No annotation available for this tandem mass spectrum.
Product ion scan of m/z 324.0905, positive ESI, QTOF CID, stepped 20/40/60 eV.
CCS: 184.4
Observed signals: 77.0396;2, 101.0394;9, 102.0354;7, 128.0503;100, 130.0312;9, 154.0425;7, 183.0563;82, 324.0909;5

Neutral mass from [M+H]+: 324.0905 - 1.0073 = 323.0832 Da.
Filtering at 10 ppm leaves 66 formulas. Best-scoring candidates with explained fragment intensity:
C13H11F2N5O3 +0.7 ppm, 100%
C15H17NO5S +1.5 ppm, 100%
C18H14ClN3O +2.1 ppm, 100%
While C18H14ClN3O and C13H11F2N5O3 explain an equal share of the peaks, the assignment goes to C18H14ClN3O (+2.1 ppm, RDBE 13).
Proposed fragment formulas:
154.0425 C8H9ClN+, loss of C10H6N2O
128.0503 C9H6N+, loss of C9H9ClN2O
102.0354 C7H4N+, loss of C11H11ClN2O
101.0394 C8H5+, loss of C10H10ClN3O
Bond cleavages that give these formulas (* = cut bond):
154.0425 *CNc1ccc(C)cc1Cl
102.0354 *c1ccc(C#N)cc1
Formula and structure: C18H14ClN3O; N(Cc1ncc(-c2ccc(C#N)cc2)o1)c1ccc(C)cc1Cl
